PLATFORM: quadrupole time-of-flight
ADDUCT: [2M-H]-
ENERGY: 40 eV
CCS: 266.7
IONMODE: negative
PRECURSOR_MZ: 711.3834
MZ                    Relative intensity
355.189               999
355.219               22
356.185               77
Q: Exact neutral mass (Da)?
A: 356.1961
Q: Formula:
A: C18H24N6O2
Q: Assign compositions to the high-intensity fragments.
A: 355.189 C18H23N6O2-
